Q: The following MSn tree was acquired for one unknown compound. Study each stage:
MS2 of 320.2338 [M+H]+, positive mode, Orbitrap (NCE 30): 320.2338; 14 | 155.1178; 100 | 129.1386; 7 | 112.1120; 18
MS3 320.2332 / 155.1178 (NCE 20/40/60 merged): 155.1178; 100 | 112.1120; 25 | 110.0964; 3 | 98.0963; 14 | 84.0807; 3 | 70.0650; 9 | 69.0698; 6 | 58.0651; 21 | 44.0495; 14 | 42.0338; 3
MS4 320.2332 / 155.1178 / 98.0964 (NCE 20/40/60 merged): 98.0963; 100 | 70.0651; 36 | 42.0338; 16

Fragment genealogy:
C18H30N3O2+, minus C10H15NO gives C8H15N2O+, minus C2H3NO gives C6H12N+
{"formula": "C18H29N3O2", "smiles": "CCCCOc1ccc(NC(=O)NCC2CCN(C)CC2)cc1"}
